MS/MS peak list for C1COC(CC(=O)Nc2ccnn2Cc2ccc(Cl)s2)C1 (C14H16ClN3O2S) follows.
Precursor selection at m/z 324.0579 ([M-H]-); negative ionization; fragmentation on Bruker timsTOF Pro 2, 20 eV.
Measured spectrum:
>30%: [288.079 [C14H14N3O2S-]]
5-30%: [169.033,176.024,176.029 [C8H6N3S-],324.061 [C14H15ClN3O2S-]]
CCS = 192.6
